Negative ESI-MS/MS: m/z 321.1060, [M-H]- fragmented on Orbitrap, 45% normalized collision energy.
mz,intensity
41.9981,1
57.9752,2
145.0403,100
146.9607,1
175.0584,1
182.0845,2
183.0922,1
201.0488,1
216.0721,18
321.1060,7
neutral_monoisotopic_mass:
322.1140
Elemental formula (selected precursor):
C19H17N2OS-
Label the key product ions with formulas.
216.0721 C12H12N2S-
What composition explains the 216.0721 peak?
C12H12N2S-
Which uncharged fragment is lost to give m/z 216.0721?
C7H5O
Composition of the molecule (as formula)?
C19H18N2OS
Count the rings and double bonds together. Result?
12
Structural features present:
amide; benzene ring; thiazole
In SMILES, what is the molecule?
Cc1cc(C)c(-c2csc(NC(=O)c3ccccc3)n2)c(C)c1
Compound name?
INH6
